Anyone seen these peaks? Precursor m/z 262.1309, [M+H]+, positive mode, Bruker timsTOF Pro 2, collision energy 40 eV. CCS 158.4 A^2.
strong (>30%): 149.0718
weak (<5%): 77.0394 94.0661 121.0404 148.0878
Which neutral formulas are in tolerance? C7H18F3N5S (+0.5 ppm), C12H15N5O2 (+4.0 ppm), C7H13F2N9 (-9.9 ppm); 13 CHNOPSFCl formulas within 10 ppm. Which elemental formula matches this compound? C12H15N5O2. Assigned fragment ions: 149.0718 C8H9N2O+. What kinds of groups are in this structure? amide; pyrazole. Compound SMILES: CC(NC(=O)c1[nH]nc2c1CCCC2)c1ncon1.
